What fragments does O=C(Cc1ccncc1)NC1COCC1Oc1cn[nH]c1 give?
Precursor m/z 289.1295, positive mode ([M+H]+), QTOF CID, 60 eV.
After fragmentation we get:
65.0395,3 / 78.0346,5 "C5H4N+" / 85.0402,3 "C3H5N2O+" / 92.0502,44 "C6H6N+" / 93.0579,100 "C6H7N+" / 94.0656,44 "C6H8N+" / 120.0450,96 "C7H6NO+" / 135.0559,4 "C7H7N2O+"
CCS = 167.5
